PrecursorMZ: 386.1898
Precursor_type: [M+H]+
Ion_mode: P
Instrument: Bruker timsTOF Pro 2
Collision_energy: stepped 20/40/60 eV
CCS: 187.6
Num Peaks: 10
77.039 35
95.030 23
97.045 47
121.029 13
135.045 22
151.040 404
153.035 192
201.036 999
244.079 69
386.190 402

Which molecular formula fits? C18H25F2N3O4. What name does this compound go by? 3-({[6-(difluoromethoxy)-1,3-dioxaindan-5-yl]methyl}(methyl)amino)-1-(4-methylpiperazin-1-yl)propan-1-one. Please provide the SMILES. CN1CCN(C(=O)CCN(C)Cc2cc3c(cc2OC(F)F)OCO3)CC1.
